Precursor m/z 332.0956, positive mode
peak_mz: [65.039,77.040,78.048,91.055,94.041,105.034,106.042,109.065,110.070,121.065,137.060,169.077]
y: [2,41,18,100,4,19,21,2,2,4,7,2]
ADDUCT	[M+H-H2O]+
NEUTRAL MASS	349.0984
FORMULA	C17H19NO5S
RDBE	9
GROUPS	carboxylic acid; methoxy; sulfonamide; benzene ring
SMILES	COc1ccc(S(=O)(=O)NCCc2ccccc2C(=O)O)cc1C
INSTRUMENT	Bruker timsTOF Pro 2
COLLISION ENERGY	60 eV
CCS	178.0
